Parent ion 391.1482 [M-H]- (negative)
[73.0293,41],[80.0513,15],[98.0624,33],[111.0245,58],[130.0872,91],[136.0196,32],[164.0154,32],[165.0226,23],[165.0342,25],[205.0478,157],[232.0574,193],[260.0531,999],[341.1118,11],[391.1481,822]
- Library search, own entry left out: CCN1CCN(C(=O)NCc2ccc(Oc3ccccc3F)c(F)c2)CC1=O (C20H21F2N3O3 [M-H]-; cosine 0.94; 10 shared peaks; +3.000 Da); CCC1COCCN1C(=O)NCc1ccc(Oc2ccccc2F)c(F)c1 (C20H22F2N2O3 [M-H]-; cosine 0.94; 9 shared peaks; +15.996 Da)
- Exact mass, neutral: 392.1548
- Which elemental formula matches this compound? C20H22F2N2O4
- Fragmentation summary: 260.0531 C14H8F2NO2-; 232.0574 C13H8F2NO-; 205.0478 C12H7F2O-; 130.0872 C6H12NO2-; 73.0293 C3H5O2-
- Key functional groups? methoxy, urea, benzene ring, morpholine, aryl fluoride
- Structure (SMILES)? COCC1CN(C(=O)NCc2ccc(Oc3ccccc3F)c(F)c2)CCO1
- Name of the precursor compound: N-{[3-fluoro-4-(2-fluorophenoxy)phenyl]methyl}-2-(methoxymethyl)morpholine-4-carboxamide
- Instrument: Bruker timsTOF Pro 2
- Which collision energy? stepped 20/40/60 eV
- Collision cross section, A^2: 200.0
